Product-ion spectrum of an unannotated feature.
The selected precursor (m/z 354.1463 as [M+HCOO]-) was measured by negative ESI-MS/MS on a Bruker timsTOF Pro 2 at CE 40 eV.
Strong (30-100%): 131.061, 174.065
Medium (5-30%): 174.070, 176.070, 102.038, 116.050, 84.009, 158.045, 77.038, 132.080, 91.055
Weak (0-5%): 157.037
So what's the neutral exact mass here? 309.1477. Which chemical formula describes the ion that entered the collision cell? C19H20N3O4-. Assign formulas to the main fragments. 176.070 C10H10NO2-, 132.080 C9H10N-, 131.061 C8H7N2-, 116.050 C8H6N-, 91.055 C7H7-, 84.009 C3H2NO2-, 77.038 C6H5-. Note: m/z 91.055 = C7H7-. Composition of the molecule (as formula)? C18H19N3O2. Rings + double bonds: 11. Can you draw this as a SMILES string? N(C(=O)NCc1cccc(C#N)c1)C(CO)Cc1ccccc1. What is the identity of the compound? 1-[(3-cyanophenyl)methyl]-3-[(2S)-1-hydroxy-3-phenylpropan-2-yl]urea.
